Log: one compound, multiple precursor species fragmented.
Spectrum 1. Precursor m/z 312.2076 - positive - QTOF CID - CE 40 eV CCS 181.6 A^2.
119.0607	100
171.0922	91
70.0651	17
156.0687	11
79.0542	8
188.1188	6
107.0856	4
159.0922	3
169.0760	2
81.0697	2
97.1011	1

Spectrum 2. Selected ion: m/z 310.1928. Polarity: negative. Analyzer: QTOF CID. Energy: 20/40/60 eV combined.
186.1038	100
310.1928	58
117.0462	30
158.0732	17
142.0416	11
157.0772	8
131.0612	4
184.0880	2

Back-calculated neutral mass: 311.2003 from 312.2076 as [M+H]+, 311.2001 from 310.1928 as [M-H]-.
{"formula": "C19H25N3O", "fragments": "from the [M-H]- precursor, 186.1038 C11H12N3-; 158.0732 C9H8N3-; 157.0772 C10H9N2-; 142.0416 C8H4N3-; 117.0462 C7H5N2-", "smiles": "O=C(CCC1CCCC1)N1CCCC1c1nc2ccccc2[nH]1"}
